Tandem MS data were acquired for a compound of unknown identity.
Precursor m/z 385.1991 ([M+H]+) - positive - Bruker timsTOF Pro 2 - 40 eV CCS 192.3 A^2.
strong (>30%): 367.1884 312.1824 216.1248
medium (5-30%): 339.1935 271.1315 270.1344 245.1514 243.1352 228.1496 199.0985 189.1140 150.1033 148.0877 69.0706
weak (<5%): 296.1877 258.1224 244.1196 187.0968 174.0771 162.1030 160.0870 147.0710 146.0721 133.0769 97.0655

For [M+H]+ the neutral molecule weighs 385.1991 - 1.0073 = 384.1918.
Accurate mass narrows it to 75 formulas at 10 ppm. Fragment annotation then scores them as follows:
C17H29N4O4P -2.1 ppm, 97%
C19H24N6O3 +2.2 ppm, 99%
C18H29ClN4O3 -2.6 ppm, 95%
In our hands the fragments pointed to C19H24N6O3: +2.2 ppm, RDBE 11.
Fragment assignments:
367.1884 C19H23N6O2+, loss of water (H2O)
339.1935 C18H23N6O+, loss of formic acid (or H2O + CO) (CH2O2)
245.1514 C12H17N6+, loss of C7H8O3
243.1352 C12H15N6+, loss of C7H10O3
216.1248 C11H14N5+, loss of C8H11NO3
148.0877 C8H10N3+, loss of C11H15N3O3
69.0706 C5H9+, loss of C14H16N6O3
The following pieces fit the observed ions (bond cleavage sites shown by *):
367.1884 *C(=O)c1cnc(N2CCCC(c3n[nH]cc3NC(=O)C3CCCC3)C2)cn1
339.1935 *c1cnc(N2CCCC(c3n[nH]cc3NC(=O)C3CCCC3)C2)cn1
245.1514 *Nc1c[nH]nc1C1CCCN(c2cnc(*)cn2)C1
243.1352 *Nc1c[nH]nc1C1CCCN(c2cnc(*)cn2)C1
Top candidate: 5-[3-(4-cyclopentaneamido-1H-pyrazol-3-yl)piperidin-1-yl]pyrazine-2-carboxylic acid, C19H24N6O3, SMILES O=C(O)c1cnc(N2CCCC(c3n[nH]cc3NC(=O)C3CCCC3)C2)cn1
